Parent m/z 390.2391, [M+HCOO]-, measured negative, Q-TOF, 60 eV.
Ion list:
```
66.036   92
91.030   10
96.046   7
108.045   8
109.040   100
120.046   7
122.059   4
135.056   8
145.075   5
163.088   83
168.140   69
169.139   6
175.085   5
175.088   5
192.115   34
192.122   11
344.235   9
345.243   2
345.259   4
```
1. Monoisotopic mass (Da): 345.2416
2. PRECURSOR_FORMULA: C21H32N3O4-
3. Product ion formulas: 163.088 C9H11N2O-, 109.040 C5H5N2O-, 66.036 C4H4N-
4. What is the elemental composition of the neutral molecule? C20H31N3O2
5. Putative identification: N-{1-[(1r,4r)-4-(propan-2-yl)cyclohexanecarbonyl]piperidin-4-yl}-1H-pyrrole-2-carboxamide
6. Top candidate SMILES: CC(C)C1CCC(C(=O)N2CCC(NC(=O)c3ccc[nH]3)CC2)CC1
